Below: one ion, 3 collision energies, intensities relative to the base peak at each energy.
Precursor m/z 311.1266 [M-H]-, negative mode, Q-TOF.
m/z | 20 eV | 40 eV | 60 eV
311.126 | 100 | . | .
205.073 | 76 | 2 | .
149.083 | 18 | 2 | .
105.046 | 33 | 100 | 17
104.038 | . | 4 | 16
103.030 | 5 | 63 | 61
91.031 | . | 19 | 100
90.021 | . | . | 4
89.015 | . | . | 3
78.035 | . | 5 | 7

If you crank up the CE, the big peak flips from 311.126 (C15H15N6O2-) to 91.031 (C5H3N2-).
Question: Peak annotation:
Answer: 205.073 C9H9N4O2-, 149.083 C7H9N4-, 105.046 C6H5N2-, 104.038 C6H4N2-, 103.030 C6H3N2-, 91.031 C5H3N2-
Question: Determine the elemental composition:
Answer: C15H16N6O2
Question: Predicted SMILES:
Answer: Cn1cc(N2CCC(NC(=O)c3cc(C#N)cn3C)C2=O)cn1
